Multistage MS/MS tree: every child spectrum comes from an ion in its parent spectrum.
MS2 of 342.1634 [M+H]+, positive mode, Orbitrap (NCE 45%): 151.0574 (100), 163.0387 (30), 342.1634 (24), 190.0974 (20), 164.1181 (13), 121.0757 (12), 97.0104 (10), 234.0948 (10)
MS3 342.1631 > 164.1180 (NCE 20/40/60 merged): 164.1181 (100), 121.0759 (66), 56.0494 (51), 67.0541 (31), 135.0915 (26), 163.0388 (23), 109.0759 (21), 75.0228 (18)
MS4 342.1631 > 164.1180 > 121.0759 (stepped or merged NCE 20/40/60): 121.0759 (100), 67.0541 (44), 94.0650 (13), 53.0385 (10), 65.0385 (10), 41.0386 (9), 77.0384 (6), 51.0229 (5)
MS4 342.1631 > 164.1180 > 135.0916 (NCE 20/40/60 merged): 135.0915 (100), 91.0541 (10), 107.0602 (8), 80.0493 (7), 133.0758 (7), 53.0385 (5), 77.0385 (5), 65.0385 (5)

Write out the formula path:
C19H24N3OS+ -(C10H10OS)-> C9H14N3+ -(C2H5N)-> C7H9N2+
C19H24N3OS+ -(C10H10OS)-> C9H14N3+ -(CH3N)-> C8H11N2+
formula: C19H23N3OS
smiles: O=C(N1CCn2nc3c(c2C1)CCC3)C1(c2cccs2)CCCC1
